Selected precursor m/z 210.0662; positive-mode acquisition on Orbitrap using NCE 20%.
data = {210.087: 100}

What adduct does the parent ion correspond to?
[M+H-H2O]+
Uncharged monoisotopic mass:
227.0695
Provide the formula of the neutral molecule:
C12H9N3O2
